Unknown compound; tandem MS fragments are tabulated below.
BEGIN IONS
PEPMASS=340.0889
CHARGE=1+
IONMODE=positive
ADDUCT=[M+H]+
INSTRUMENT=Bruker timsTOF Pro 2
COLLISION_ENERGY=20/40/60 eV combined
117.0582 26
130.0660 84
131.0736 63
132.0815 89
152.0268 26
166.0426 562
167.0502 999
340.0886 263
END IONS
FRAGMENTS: 166.0426 C9H9ClN+, 132.0815 C9H10N+, 131.0736 C9H9N+, 130.0660 C9H8N+
FORMULA: C15H18ClN3O2S
GROUPS: aniline nitrogen; sulfonamide; benzene ring; imidazole; aryl chloride
SMILES: CC(C)n1cnc(S(=O)(=O)N2CCCc3cccc(Cl)c32)c1
